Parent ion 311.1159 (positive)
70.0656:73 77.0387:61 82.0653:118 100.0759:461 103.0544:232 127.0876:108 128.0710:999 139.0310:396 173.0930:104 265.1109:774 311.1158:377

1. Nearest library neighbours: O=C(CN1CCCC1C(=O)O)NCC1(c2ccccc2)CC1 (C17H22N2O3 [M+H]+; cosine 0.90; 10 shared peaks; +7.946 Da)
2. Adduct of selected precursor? [M+H]+
3. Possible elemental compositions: C15H19ClN2O3 (+0.7 ppm), C12H19FO8 (+7.2 ppm), C8H13F3N8O2 (-8.8 ppm); 44 CHNOPSFCl formulas within 10 ppm
4. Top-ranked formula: C15H19ClN2O3
5. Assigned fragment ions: 265.1109 C14H18ClN2O+; 173.0930 C7H13N2O3+; 139.0310 C8H8Cl+; 128.0710 C6H10NO2+; 127.0876 C6H11N2O+; 103.0544 C8H7+; 100.0759 C5H10NO+; 82.0653 C5H8N+
6. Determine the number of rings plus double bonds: 7
7. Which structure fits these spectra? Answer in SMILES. CC(NC(=O)CN1CCCC1C(=O)O)c1ccccc1Cl
8. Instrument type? Bruker timsTOF Pro 2
9. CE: 20/40/60 eV combined
10. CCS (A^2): 173.4
